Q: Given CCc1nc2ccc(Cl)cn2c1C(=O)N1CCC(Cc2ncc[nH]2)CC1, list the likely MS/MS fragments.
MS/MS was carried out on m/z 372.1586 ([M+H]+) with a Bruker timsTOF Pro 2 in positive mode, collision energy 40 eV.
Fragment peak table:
{"mz_array": [81.0457, 82.0529, 111.9955, 149.1079, 179.0386, 181.0532, 192.1141, 207.0325],
 "intensity_array": [35, 23, 43, 140, 109, 33, 407, 1000]}
CCS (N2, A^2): 188.4
